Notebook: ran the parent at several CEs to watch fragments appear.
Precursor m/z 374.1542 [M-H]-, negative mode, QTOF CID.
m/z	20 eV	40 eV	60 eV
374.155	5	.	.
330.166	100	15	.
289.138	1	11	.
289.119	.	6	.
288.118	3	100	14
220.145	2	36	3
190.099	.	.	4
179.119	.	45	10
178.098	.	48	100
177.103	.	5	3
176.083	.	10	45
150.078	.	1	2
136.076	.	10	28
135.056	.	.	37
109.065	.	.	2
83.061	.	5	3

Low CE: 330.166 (C18H24N3OS-) most intense. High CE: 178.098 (C9H12N3O-) most intense.
Q: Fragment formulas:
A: 330.166 C18H24N3OS-, 288.118 C15H18N3OS-, 220.145 C12H18N3O-, 179.119 C10H15N2O-, 178.098 C9H12N3O-, 176.083 C9H10N3O-, 136.076 C8H10NO-, 135.056 C7H7N2O-
Q: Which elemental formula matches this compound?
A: C19H25N3O3S
Q: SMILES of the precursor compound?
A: Cc1sc(C(=O)O)cc1CN1CC2CCCC2(c2nc(C(C)C)no2)C1
